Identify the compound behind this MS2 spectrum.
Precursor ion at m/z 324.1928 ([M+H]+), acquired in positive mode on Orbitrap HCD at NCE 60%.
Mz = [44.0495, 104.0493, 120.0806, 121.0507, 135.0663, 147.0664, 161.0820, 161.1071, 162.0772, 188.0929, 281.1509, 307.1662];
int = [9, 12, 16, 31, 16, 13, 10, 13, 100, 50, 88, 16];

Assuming [M+H]+, subtracting the adduct gives 324.1928 - 1.0073 = 323.1855 Da for the neutral.
Against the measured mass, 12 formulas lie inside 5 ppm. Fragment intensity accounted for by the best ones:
C13H26FN3O5 -0.4 ppm, 30%
C9H22F5N7 -0.5 ppm, 30%
C17H21N7 -1.0 ppm, 100%
C19H24F3N -1.7 ppm, 38%
C14H22FN7O -4.5 ppm, 72%
The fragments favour C17H21N7 (-1.0 ppm; RDBE 11).
Observed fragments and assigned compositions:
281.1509 C15H17N6+, loss of C2H5N
188.0929 C9H10N5+, loss of C8H12N2
162.0772 C7H8N5+, loss of C10H14N2
121.0507 C5H5N4+, loss of C12H17N3
120.0806 C8H10N+, loss of C9H12N6
Here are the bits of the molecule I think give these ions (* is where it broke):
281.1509 *n1ncc2c(N3CCN(c4ccccc4)CC3)ncnc21
162.0772 *c1ncnc2c1cnn2CCN
121.0507 *c1ncnc2c1cnn2*
The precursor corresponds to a C17H21N7 species with structure NCCn1ncc2c(N3CCN(c4ccccc4)CC3)ncnc21.
